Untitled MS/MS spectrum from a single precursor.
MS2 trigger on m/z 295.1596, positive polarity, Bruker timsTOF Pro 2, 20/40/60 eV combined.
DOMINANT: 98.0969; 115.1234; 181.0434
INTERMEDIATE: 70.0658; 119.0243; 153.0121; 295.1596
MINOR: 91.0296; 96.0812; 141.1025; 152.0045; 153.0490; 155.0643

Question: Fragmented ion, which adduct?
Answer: [M+H]+
Question: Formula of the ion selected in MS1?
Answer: C14H23N4OS+
Question: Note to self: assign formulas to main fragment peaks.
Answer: 181.0434 C8H9N2OS+; 153.0121 C6H5N2OS+; 119.0243 C6H3N2O+; 115.1234 C6H15N2+; 98.0969 C6H12N+
Question: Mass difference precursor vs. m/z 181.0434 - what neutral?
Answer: C6H14N2
Question: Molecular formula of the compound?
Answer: C14H22N4OS
Question: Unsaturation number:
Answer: 6
Question: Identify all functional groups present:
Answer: tertiary amine, urea, thioether, pyridine, piperidine
Question: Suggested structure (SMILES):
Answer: c1cc(NC(=O)NC2CCN(C)CC2)cnc1SCC
